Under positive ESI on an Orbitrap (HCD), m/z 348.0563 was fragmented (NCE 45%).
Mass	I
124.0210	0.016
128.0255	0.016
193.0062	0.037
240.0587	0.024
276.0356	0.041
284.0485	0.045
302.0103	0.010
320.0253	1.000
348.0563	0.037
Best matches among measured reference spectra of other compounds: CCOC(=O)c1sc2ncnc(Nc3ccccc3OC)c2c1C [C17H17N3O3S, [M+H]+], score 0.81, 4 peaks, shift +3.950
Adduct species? [M+H]+
Monoisotopic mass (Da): 347.0495
Formula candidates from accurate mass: C16H14ClN3O2S (-1.4 ppm), C11H8F3N5O5 (+3.7 ppm), C11H17ClF3N3S2 (-4.1 ppm), C13H14FNO7S (+4.4 ppm); 55 CHNOPSFCl formulas within 5 ppm
What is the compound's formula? C16H14ClN3O2S
Assigned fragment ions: 320.0253 C14H11ClN3O2S+; 284.0485 C14H10N3O2S+; 276.0356 C13H11ClN3S+; 193.0062 C8H5N2O2S+
Groups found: ester, aniline nitrogen, benzene ring, thiophene, pyrimidine, aryl chloride
Suggested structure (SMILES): CCOC(=O)c1sc2ncnc(Nc3ccc(Cl)cc3)c2c1C
Which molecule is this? ethyl 4-(4-chloroanilino)-5-methylthieno[2,3-d]pyrimidine-6-carboxylate
